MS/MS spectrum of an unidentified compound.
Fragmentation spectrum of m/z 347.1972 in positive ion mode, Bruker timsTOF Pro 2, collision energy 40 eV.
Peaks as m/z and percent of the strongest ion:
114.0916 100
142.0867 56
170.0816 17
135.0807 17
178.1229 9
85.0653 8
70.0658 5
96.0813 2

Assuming [M+H]+, subtracting the adduct gives 347.1972 - 1.0073 = 346.1899 Da for the neutral.
Accurate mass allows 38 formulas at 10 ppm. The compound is C19H26N2O4 (+1.9 ppm, 8 rings plus double bonds).
Fragment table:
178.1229 C11H16NO+, loss of C8H11NO3
170.0816 C8H12NO3+, loss of C11H15NO
142.0867 C7H12NO2+, loss of C12H15NO2
135.0807 C9H11O+, loss of C10H16N2O3
114.0916 C6H12NO+, loss of C13H15NO3
85.0653 C5H9O+, loss of C14H18N2O3
70.0658 C4H8N+, loss of C15H19NO4
Structural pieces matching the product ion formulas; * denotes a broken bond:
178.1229 *N1CCCCc2ccc(OC)cc21
170.0816 *C(=O)CN1CCCCC(O)C1=O
142.0867 *CN1CCCCC(O)C1=O
135.0807 *CCc1ccc(OC)cc1*
The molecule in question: 3-hydroxy-1-[2-(8-methoxy-2,3,4,5-tetrahydro-1H-1-benzazepin-1-yl)-2-oxoethyl]azepan-2-one (C19H26N2O4), SMILES COc1ccc2c(c1)N(C(=O)CN1CCCCC(O)C1=O)CCCC2.
